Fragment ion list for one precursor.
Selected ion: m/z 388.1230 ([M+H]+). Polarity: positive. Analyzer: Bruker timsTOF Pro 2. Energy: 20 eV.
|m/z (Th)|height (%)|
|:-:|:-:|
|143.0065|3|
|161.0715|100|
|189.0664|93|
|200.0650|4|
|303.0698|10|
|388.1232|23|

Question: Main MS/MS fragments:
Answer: 200.0650 C10H12ClFN+, 189.0664 C10H9N2O2+
Question: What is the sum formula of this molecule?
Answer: C20H19ClFN3O2
Question: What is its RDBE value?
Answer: 12
Question: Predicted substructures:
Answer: amide, benzene ring, imidazole, aryl fluoride, aryl chloride
Question: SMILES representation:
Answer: Cn1c(=O)n(CC(=O)N(Cc2c(F)cccc2Cl)C2CC2)c2ccccc21
